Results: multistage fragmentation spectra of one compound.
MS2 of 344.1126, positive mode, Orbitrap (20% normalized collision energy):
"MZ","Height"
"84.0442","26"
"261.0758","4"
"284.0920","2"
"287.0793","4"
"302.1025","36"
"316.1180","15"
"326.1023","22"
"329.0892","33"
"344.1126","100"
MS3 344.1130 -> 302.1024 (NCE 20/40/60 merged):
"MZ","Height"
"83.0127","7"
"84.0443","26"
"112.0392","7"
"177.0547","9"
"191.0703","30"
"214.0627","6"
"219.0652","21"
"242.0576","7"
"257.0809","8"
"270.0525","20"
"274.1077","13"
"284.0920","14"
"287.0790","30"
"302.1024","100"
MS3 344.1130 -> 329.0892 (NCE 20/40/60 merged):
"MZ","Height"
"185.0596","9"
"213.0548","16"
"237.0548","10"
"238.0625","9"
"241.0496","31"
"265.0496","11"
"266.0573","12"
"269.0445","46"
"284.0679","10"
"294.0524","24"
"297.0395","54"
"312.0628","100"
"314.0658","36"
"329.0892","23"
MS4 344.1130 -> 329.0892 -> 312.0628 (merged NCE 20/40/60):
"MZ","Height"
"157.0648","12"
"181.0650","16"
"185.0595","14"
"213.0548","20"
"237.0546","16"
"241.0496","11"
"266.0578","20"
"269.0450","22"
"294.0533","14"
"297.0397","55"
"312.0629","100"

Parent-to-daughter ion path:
C18H18NO6+ -(C2H2O)-> C16H16NO5+
C18H18NO6+ -(CH3)-> C17H15NO6+ -(H3N)-> C17H12O6+
PRECURSOR_TYPE:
[M+H]+
Candidate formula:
C18H17NO6
Classify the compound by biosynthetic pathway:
Polyketides / Aromatic polyketides / Usnic acid and derivatives
Best-matching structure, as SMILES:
CC(=O)c1c(O)c(C)c(O)c2c1OC1=CC(=O)C(=C(C)N)C(=O)C12C
Compound:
Usenamine A
In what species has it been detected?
Dolichousnea longissima
